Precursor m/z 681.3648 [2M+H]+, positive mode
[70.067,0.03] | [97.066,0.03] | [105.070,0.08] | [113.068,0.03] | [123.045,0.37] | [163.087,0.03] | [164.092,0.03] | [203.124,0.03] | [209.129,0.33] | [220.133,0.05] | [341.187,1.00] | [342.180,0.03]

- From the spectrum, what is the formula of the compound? C20H24N2O3
- What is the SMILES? N(C(=O)c1oc(C)cc1C)C1CCN(C(=O)CCc2ccccc2)C1
- MS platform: Bruker timsTOF Pro 2
- Collision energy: 20/40/60 eV combined
- Collision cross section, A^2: 277.9
